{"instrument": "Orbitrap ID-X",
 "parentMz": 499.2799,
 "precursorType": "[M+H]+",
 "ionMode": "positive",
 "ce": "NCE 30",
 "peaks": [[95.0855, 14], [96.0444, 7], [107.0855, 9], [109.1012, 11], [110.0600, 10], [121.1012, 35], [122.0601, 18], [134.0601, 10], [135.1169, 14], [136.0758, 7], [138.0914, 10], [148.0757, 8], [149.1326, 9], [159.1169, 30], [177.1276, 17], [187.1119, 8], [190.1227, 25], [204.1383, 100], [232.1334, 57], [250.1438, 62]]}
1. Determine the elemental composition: C28H38N2O6
2. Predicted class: Phenylpropanoids and polyketides / Macrolides and analogues
3. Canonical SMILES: CC1=CC(C)CC(C)C(Cc2cnco2)OC(=O)C(C)=CC(C)CC(C)C(Cc2cnco2)OC1=O
4. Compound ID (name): FW-04-806
5. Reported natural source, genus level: Streptomyces
